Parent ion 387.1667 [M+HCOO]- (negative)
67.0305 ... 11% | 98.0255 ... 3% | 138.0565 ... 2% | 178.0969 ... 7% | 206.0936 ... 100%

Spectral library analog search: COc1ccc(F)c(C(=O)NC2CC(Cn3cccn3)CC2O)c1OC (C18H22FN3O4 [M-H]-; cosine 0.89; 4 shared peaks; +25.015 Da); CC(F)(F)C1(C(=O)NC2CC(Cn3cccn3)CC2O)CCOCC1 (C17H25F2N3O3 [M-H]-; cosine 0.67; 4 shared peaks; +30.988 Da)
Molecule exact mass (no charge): 342.1692
Formulas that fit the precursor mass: C12H23N8O2P (+1.0 ppm), C18H22N4O3 (-2.0 ppm), C16H21F3N4O (+5.1 ppm), C13H22N6O5 (+9.7 ppm); 50 CHNOPSFCl formulas within 10 ppm
Formula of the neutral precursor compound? C18H22N4O3
What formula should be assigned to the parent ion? C19H23N4O5-
Assigned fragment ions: 206.0936 C10H12N3O2-; 178.0969 C9H12N3O-; 67.0305 C3H3N2-
Enter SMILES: COc1ccc(N2CC(C(=O)NCCCn3cccn3)CC2=O)cc1
Which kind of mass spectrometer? Bruker timsTOF Pro 2
Collision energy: 40 eV
CCS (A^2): 198.4
